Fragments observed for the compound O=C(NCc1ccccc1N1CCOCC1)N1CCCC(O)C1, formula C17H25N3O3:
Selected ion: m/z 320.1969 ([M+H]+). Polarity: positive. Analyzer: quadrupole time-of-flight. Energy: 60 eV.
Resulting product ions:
{"mass_to_charge": [118.0656,120.0813,91.0546,148.1128,146.0970,131.0731,117.0576,176.1074,132.0808,130.0656,84.0807,133.0880,105.0703,134.0963,93.0703],
 "RelativeIntensity": [100,52,52,48,45,37,33,29,28,23,23,15,8,8,6],
 "label": ["C8H8N+","C8H10N+","C7H7+","C10H14N+","C10H12N+","C9H9N+","C8H7N+","C11H14NO+","C9H10N+","C9H8N+","C5H10N+","","","C9H12N+","C7H9+"]}
